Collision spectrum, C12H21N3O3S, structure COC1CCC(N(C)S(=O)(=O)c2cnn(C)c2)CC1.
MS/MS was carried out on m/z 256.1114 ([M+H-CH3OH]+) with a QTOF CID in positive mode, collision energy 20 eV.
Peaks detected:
STRONG: 145.0071 [C4H5N2O2S+], 256.1125 [C11H18N3O2S+]. MEDIUM: 81.0704 [C6H9+], 110.0965 [C7H12N+], 176.0492 [C5H10N3O2S+]. WEAK: 111.1046 [C7H13N+], 188.0494 [C6H10N3O2S+], 214.0653 [C8H12N3O2S+].
